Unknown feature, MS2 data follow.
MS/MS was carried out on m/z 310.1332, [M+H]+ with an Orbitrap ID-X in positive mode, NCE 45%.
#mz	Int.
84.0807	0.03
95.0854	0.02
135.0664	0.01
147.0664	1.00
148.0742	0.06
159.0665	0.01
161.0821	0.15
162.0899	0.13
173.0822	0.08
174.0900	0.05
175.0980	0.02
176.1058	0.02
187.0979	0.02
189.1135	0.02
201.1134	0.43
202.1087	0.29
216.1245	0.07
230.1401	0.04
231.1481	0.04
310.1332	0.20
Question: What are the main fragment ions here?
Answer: 202.1087 C10H12N5+; 201.1134 C11H13N4+; 147.0664 C7H7N4+
Question: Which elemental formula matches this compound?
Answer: C13H19N5O2S
Question: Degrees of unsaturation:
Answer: 7
Question: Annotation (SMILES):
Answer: CN(C1CCN(c2ncnc3[nH]ccc23)CC1)S(C)(=O)=O
Question: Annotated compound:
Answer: N-methyl-N-(1-{7H-pyrrolo[2,3-d]pyrimidin-4-yl}piperidin-4-yl)methanesulfonamide
